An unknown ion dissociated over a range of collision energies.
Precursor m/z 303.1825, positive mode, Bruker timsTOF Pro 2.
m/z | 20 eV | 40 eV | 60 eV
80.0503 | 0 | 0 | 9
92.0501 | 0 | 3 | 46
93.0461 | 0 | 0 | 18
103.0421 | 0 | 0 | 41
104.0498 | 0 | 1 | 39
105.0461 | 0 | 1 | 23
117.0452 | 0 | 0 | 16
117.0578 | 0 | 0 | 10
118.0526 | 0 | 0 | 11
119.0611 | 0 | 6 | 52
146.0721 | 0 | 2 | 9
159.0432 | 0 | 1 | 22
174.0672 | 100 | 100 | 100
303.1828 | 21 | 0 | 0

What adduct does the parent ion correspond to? [M+H]+. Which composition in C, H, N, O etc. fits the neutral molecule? C16H22N4O2. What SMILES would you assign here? COCC1CCCN(C(=O)c2cnn(C)c2-n2cccc2)C1.
